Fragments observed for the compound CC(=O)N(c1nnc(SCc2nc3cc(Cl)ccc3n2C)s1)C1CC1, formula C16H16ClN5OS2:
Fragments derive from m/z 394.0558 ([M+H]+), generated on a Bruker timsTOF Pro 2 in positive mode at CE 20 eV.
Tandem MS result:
{394.057, 100}
{361.077, 11}
{352.045, 2}
{211.010, 28}
{184.055, 7}
{179.038, 53}
